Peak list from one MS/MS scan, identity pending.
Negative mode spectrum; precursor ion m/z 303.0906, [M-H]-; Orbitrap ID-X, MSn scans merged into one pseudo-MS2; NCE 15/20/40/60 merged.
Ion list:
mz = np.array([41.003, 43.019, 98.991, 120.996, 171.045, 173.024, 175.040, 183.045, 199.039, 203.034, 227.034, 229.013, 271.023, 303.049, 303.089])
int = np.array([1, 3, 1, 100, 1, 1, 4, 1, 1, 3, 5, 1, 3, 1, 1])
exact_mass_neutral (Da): 304.0981. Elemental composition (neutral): C13H20O6S. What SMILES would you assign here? CC1CCC(=O)CC(SCC(O)C(=O)O)CCC(=O)O1. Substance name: 2-hydroxy-3-(10-methyl-2,7-dioxooxecan-5-yl)sulfanylpropanoic acid.
